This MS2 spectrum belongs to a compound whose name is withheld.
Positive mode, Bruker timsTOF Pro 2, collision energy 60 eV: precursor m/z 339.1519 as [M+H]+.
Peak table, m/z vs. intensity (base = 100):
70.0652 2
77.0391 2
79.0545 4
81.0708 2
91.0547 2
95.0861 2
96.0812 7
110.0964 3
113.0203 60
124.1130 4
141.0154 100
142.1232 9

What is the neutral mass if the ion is [M+H]+? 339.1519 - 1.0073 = 338.1446 Da.
52 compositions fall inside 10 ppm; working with C17H20F2N2O3 (+1.3 ppm; RDBE 8).
Assign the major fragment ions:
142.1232 C8H16NO+, loss of C9H5F2NO2
141.0154 C7H3F2O+, loss of C10H18N2O2
124.1130 C8H14N+, loss of C9H7F2NO3
113.0203 C6H3F2+, loss of C11H18N2O3
96.0812 C6H10N+, loss of C11H11F2NO3
79.0545 C6H7+, loss of C11H14F2N2O3
Structural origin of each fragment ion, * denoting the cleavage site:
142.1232 *N1CCCC2COCCC21
141.0154 *C(=O)c1cc(F)cc(F)c1
113.0203 *c1cc(F)cc(F)c1
Identified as 3,5-difluoro-N-(2-{octahydro-1H-pyrano[4,3-b]pyridin-1-yl}-2-oxoethyl)benzamide (C17H20F2N2O3); SMILES: c1c(F)cc(F)cc1C(=O)NCC(=O)N1CCCC2COCCC21
